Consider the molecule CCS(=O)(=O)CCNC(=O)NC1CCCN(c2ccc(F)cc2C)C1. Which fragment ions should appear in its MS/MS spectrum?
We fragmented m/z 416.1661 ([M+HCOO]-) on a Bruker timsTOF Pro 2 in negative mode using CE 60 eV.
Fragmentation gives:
(78.985, 100%) [CH3O2S-]
(63.962, 100%) [O2S-]
(232.127, 54%) [C13H15FN3-]
(138.072, 51%) [C8H9FN-]
(93.001, 32%) [C2H5O2S-]
(164.084, 19%)
(166.066, 17%)
(232.122, 7%)
(150.034, 6%)
(124.056, 5%) [C7H7FN-]
(190.102, 5%) [C7H16N3OS-]
